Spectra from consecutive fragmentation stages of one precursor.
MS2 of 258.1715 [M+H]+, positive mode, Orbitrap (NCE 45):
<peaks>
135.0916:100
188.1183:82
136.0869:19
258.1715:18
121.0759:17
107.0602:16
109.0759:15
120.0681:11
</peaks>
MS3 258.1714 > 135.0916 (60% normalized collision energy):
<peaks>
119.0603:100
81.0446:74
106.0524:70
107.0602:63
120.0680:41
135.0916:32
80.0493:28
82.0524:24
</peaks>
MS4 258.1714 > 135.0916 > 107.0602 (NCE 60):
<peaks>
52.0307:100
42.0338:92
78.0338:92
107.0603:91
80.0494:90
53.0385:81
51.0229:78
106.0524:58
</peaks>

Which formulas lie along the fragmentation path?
C14H20N5+ -(C6H9N3)-> C8H11N2+ -(C2H4)-> C6H7N2+
FORMULA: C14H19N5
SMILES: Cc1cnc(C)c(N2CCC(c3ncc[nH]3)CC2)n1
